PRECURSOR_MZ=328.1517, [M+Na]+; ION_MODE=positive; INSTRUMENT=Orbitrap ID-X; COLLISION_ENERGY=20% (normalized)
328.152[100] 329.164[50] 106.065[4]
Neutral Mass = 305.1627
Formula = C17H23NO4
Precursor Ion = C17H23NNaO4+
Groups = ester, methoxy, carbamate, benzene ring
Smiles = COC(=O)C(NC(=O)OCc1ccccc1)C1CCCCC1
